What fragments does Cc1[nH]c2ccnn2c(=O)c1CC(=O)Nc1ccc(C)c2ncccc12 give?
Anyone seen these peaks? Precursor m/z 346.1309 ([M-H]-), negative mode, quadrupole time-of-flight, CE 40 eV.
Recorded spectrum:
LESS ABUNDANT	106.0662 108.0205 132.0453 346.1289 [C19H16N5O2-]
ABUNDANT	157.0772 [C10H9N2-] 160.0516 [C8H6N3O-] 162.0673 [C8H8N3O-] 188.0466 [C9H6N3O2-]
